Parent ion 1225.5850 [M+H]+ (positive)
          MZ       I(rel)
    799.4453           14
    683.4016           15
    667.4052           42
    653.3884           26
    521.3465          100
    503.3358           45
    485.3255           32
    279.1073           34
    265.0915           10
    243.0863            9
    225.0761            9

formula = C57H92O28
fragments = 667.4052 C36H59O11+; 653.3884 C35H57O11+; 279.1073 C11H19O8+
np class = Terpenoids; Triterpenoids
smiles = CC1OC(OC2C(OC(=O)C34CCC(C)(C)CC3C3=CCC5C6(C)CC(O)C(OC7OC(CO)C(O)C(O)C7O)C(CO)(CO)C6CCC5(C)C3(C)CC4O)OCC(O)C2O)C(O)C(O)C1OC1OCC(O)C(OC2OCC(O)(CO)C2O)C1O
name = Platycodin D
main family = Campanulaceae
instrument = Orbitrap ID-X
collision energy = NCE 15%
